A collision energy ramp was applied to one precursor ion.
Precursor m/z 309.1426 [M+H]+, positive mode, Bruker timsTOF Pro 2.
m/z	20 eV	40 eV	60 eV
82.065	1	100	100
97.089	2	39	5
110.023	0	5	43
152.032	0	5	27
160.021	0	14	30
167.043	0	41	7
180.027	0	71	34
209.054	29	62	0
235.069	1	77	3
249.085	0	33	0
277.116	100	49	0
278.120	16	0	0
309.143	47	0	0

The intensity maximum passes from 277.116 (C12H16F3N2O2+) at low energy to 82.065 (C5H8N+) at high energy.
From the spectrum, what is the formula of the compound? C13H19F3N2O3. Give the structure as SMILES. COC1CN(C2CC(=O)N(CC(F)(F)F)C2=O)CCC1C.
